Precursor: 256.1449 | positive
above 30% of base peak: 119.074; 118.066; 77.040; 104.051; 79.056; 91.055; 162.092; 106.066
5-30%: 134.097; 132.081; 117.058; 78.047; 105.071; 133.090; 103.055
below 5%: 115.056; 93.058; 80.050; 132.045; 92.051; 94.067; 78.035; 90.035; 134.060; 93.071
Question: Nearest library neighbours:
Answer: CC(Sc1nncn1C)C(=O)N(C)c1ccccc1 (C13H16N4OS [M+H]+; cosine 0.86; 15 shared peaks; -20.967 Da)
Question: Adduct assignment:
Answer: [M+H]+
Question: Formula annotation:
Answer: C15H17N3O
Question: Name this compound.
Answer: 4-[ethyl(methyl)amino]-N-(pyridin-3-yl)benzamide
Question: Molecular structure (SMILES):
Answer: N(C(=O)c1ccc(N(C)CC)cc1)c1cccnc1
Question: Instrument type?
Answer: Bruker timsTOF Pro 2
Question: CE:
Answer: 60 eV
Question: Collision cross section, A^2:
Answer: 167.4
